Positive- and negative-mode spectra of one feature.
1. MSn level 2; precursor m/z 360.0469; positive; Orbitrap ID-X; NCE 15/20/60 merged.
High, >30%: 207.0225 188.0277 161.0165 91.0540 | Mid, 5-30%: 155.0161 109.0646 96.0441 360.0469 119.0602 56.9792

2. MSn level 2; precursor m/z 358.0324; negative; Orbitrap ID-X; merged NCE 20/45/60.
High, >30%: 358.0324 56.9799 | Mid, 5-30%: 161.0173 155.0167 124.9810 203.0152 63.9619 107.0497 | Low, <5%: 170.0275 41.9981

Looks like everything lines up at 359.0396 from 360.0469 as [M+H]+, 359.0397 from 358.0324 as [M-H]- neutral.
{"formula": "C16H13N3O3S2", "fragments": "from the [M-H]- precursor, 170.0275 C7H8NO2S-; 161.0173 C8H5N2S-; 155.0167 C7H7O2S-; 124.9810 C4HN2OS-; 63.9619 O2S-", "smiles": "Cc1ccc(S(=O)(=O)NC(=O)c2csc(-c3ccccn3)n2)cc1"}
